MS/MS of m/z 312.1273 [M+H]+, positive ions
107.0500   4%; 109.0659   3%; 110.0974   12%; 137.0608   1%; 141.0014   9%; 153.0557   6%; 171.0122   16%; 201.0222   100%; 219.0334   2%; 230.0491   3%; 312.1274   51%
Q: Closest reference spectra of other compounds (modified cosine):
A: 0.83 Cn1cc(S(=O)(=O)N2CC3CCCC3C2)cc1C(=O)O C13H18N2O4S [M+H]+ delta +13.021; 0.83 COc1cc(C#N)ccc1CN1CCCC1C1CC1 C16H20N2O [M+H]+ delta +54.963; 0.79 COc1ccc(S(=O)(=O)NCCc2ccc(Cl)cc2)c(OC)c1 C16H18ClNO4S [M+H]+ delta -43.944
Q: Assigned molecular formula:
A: C15H21NO4S
Q: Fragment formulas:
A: 201.0222 C8H9O4S+, 171.0122 C7H7O3S+, 110.0974 C7H12N+
Q: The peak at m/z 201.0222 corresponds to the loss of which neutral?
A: C7H13N
Q: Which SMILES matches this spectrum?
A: O=S(=O)(c1c(OC)cccc1OC)N1CCC(C2CC2)C1
Q: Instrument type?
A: Bruker timsTOF Pro 2
Q: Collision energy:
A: 20 eV
Q: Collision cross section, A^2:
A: 167.5
